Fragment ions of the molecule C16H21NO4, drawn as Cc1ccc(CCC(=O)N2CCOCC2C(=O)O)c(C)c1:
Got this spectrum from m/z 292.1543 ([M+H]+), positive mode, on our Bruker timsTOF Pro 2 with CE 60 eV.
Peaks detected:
77.040|0.095 C6H5+, 79.056|0.027, 86.061|0.271 C4H8NO+, 91.055|0.476 C7H7+, 93.071|0.042 C7H9+, 103.055|0.093 C8H7+, 104.063|0.130 C8H8+, 105.071|0.067 C8H9+, 115.055|0.064 C9H7+, 117.071|0.157 C9H9+, 119.087|1.000 C9H11+, 133.102|0.052 C10H13+
